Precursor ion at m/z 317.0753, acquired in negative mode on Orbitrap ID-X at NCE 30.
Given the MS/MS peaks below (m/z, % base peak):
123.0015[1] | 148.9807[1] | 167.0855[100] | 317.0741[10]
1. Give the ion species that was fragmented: [M-H]-
2. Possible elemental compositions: C19H14N2OS (-0.3 ppm), C11H24ClO4PS (+1.4 ppm), C13H19ClF4S (-2.0 ppm), C7H17F2N6O2PS (-4.3 ppm), C10H14N4O8 (+4.4 ppm); 36 CHNOPSFCl formulas within 5 ppm
3. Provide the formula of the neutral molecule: C19H14N2OS
4. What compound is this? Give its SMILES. N#Cc1ccsc1NC(=O)C(c1ccccc1)c1ccccc1
